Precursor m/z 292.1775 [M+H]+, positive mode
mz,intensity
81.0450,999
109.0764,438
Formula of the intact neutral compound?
C14H21N5O2
What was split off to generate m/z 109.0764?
C8H13N3O2
Elucidated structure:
CCn1cc(CNCC2CCC(c3nc(C)no3)O2)cn1
Record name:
[(1-ethyl-1H-pyrazol-4-yl)methyl]({[(2R,5S)-5-(3-methyl-1,2,4-oxadiazol-5-yl)oxolan-2-yl]methyl})amine
MS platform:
Bruker timsTOF Pro 2
Collision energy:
60 eV
Collision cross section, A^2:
169.2
